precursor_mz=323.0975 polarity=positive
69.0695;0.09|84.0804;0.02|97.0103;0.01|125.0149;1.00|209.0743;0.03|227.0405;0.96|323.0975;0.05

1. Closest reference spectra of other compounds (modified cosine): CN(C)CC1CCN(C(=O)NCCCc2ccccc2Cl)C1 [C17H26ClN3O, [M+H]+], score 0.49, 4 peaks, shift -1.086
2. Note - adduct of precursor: [M+H]+
3. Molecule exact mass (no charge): 322.0907
4. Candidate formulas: C16H19ClN2OS (-1.4 ppm), C12H17F2N2O4P (+2.6 ppm), C11H19ClF4N2S (+2.7 ppm); 36 CHNOPSFCl formulas within 5 ppm
5. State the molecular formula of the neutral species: C16H19ClN2OS
6. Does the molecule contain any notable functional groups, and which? amide, thioether, benzene ring, aryl chloride
7. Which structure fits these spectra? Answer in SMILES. O=C(C1CCCC1)N1CCN=C1SCc1ccc(Cl)cc1
8. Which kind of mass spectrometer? Orbitrap ID-X
9. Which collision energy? stepped or merged NCE 20/30/60
